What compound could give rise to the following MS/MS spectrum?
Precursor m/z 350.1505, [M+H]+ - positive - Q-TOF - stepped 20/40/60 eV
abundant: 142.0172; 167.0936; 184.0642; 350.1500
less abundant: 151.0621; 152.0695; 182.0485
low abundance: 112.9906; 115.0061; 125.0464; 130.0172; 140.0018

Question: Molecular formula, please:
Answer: C15H20ClN7O
Question: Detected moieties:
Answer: amide, aniline nitrogen, pyrrolidine, pyrimidine, aryl chloride
Question: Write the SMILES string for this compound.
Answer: CC(C)c1nc(NC(=O)c2nc(N3CCCC3)ncc2Cl)n(C)n1
